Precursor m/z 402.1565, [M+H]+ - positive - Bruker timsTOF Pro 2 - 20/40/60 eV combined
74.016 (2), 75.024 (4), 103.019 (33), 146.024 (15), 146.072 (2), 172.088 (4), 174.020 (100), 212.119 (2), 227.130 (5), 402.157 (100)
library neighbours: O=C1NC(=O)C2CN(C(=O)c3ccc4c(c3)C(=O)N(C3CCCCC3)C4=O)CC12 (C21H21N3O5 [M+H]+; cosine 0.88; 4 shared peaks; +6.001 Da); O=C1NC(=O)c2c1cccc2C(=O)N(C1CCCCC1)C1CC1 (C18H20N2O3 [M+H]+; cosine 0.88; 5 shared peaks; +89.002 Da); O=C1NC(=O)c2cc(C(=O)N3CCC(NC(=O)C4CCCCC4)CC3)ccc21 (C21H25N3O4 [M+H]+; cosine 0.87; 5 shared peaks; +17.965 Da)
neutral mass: 401.1488
formula: C22H19N5O3
smiles: C1(=O)NC(=O)c2ccc(C(=O)N3CCC(c4nc(-c5ccccc5)n[nH]4)CC3)cc21
